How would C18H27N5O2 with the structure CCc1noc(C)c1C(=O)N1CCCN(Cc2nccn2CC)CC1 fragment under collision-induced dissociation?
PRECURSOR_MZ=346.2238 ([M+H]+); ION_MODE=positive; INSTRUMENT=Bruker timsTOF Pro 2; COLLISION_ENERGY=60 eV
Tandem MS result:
strong (>30%): 81.045 [C4H5N2+] 109.076 [C6H9N2+]
medium (5-30%): 68.013 [C3H2NO+] 96.045 [C5H6NO+] 137.071 [C7H9N2O+] 138.055 [C7H8NO2+] 161.071 [C9H9N2O+] 179.082 [C9H11N2O2+] 207.113 [C11H15N2O2+]
weak (<5%): 70.065 [C4H8N+] 93.045 [C5H5N2+] 110.061 [C6H8NO+] 135.056 [C7H7N2O+]
Collision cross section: 180.4
